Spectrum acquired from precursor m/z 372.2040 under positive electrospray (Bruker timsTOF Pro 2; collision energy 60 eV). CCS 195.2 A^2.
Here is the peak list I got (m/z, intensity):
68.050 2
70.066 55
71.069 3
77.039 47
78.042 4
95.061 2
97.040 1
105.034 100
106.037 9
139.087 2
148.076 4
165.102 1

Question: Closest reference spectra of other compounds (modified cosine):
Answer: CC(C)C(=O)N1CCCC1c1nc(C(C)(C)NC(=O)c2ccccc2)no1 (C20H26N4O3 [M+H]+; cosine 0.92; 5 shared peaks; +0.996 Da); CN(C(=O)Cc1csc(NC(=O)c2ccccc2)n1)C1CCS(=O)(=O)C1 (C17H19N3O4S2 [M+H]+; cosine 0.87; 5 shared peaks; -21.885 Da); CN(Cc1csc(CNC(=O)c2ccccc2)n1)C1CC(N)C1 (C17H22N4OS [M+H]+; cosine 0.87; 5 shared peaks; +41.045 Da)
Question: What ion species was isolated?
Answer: [M+H]+
Question: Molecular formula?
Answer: C19H25N5O3
Question: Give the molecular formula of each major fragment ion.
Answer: 105.034 C7H5O+; 77.039 C6H5+; 70.066 C4H8N+
Question: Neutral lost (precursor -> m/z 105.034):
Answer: C12H21N5O2
Question: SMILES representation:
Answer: CC(C)c1nc(C2CCCN2C(=O)NCCNC(=O)c2ccccc2)no1
